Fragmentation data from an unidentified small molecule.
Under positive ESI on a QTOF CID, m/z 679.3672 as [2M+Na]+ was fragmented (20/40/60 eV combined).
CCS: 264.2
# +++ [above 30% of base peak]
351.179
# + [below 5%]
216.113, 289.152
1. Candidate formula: C18H24N4O2
2. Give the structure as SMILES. CCN(CC)c1ccc(C(=O)N2CCCC2c2cc(C)no2)cn1
